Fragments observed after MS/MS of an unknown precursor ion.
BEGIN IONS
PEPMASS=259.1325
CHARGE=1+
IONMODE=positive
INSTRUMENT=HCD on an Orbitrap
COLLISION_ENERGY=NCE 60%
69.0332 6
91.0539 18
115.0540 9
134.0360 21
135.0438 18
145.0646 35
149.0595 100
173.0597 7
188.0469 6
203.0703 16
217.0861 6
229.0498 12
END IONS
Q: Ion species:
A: [M+H]+
Q: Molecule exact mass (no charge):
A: 258.1256
Q: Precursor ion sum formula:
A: C16H19O3+
Q: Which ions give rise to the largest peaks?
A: 217.0861 C13H13O3+; 188.0469 C11H8O3+; 173.0597 C11H9O2+; 149.0595 C9H9O2+; 145.0646 C10H9O+; 115.0540 C9H7+
Q: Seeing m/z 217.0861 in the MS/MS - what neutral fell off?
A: C3H6
Q: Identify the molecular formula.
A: C16H18O3
Q: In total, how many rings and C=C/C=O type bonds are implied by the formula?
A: 8
Q: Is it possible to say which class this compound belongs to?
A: Benzopyrans / 1-benzopyrans
Q: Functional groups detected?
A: methoxy, benzene ring
Q: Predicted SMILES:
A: c12cccc(C)c1c(=O)c(C(C)(C)C=C)c(OC)o2
Q: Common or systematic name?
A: 2-Methoxy-5-methyl-3-(2-methylbut-3-en-2-yl)chromen-4-one
